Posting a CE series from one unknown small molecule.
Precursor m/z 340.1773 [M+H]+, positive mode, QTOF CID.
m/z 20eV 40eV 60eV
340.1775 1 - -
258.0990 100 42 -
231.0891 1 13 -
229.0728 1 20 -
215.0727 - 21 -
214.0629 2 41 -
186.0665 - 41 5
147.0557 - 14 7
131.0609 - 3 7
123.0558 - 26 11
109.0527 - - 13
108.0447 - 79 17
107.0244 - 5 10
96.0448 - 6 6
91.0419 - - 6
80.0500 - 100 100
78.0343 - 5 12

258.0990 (C12H12N5O2+) dominates at low energy and 80.0500 (C5H6N+) at high energy.
Formula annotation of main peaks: 258.0990 C12H12N5O2+, 147.0557 C8H7N2O+, 123.0558 C6H7N2O+, 109.0527 C4H5N4+, 108.0447 C6H6NO+, 80.0500 C5H6N+, 78.0343 C5H4N+. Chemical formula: C18H21N5O2. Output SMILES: Cc1noc2ncnc(NCc3ccnc(OC4CCCCC4)c3)c12.
